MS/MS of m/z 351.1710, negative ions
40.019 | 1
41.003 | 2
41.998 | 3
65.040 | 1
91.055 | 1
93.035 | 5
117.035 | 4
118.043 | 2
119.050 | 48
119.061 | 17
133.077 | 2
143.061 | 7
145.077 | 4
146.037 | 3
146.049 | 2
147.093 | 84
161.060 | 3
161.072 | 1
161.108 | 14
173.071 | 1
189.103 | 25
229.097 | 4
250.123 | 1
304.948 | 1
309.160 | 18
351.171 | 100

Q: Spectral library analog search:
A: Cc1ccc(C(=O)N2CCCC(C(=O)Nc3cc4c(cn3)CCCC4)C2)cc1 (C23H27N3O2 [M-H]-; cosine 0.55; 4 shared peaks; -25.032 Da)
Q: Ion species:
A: [M-H]-
Q: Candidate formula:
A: C21H24N2O3
Q: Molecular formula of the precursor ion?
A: C21H23N2O3-
Q: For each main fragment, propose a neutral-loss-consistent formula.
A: 309.160 C19H21N2O2-, 189.103 C11H13N2O-, 161.108 C10H13N2-, 147.093 C9H11N2-, 143.061 C9H7N2-, 119.061 C7H7N2-, 119.050 C8H7O-, 93.035 C6H5O-
Q: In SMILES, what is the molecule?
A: COc1ccc(CCC(=O)Nc2ccc3c(c2)N(C(C)=O)CCC3)cc1
Q: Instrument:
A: Orbitrap ID-X, MSn scans merged into one pseudo-MS2
Q: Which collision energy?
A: NCE 20/40/45/60 merged
